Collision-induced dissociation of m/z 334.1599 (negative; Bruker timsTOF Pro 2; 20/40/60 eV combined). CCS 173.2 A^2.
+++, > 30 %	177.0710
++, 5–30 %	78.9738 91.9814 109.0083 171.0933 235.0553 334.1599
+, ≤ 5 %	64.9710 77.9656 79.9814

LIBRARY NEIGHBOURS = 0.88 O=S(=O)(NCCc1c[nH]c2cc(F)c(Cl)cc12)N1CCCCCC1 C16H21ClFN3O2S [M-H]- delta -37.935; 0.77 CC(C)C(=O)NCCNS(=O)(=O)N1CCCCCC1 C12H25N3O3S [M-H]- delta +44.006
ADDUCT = [M-H]-
NEUTRAL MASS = 335.1667
FORMULA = C17H25N3O2S
SMILES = Cc1cccc2[nH]cc(CCNS(=O)(=O)N(C)C(C)C3CC3)c12
